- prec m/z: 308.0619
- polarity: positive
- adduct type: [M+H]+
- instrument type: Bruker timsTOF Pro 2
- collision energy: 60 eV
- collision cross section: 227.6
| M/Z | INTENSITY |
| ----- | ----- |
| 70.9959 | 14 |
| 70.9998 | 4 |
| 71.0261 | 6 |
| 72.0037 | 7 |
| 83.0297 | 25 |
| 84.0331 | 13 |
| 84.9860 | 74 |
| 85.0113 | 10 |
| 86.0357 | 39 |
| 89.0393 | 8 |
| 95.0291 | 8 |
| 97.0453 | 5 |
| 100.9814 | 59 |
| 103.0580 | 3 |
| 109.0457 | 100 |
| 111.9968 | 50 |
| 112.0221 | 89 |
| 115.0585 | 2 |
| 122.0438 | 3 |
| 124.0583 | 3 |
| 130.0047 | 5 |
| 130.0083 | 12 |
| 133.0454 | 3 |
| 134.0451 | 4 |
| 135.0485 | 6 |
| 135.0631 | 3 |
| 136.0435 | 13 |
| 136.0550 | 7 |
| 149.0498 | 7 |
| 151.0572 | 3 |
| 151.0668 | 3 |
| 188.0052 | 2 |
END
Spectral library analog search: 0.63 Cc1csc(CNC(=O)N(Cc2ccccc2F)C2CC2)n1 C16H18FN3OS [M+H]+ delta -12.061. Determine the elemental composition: C12H10FN5O2S. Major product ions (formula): 111.9968 C3H2N3S+; 109.0457 C7H6F+; 100.9814 C2HN2OS+; 86.0357 C2H4N3O+; 84.9860 C2HN2S+. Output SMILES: Cc1cc(-c2noc(CSc3nnc(O)[nH]3)n2)ccc1F. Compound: 5-({[3-(4-fluoro-3-methylphenyl)-1,2,4-oxadiazol-5-yl]methyl}sulfanyl)-4H-1,2,4-triazol-3-ol.
